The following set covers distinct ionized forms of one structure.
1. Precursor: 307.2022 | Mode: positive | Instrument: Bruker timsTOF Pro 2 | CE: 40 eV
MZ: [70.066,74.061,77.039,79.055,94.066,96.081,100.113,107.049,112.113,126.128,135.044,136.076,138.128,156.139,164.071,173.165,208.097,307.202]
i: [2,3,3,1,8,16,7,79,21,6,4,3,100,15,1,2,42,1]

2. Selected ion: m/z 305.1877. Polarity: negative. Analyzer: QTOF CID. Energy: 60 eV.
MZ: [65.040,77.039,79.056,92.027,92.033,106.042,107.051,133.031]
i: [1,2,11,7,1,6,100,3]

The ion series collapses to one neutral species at 306.1949 from 307.2022 as [M+H]+, 306.1950 from 305.1877 as [M-H]-.
Formula	C17H26N2O3
Fragments	from the [M+H]+ precursor, 208.097 C11H14NO3+; 138.128 C9H16N+; 112.113 C7H14N+; 107.049 C7H7O+; 96.081 C6H10N+
Smiles	CC1CCN(CC(O)CNC(=O)Cc2cccc(O)c2)CC1
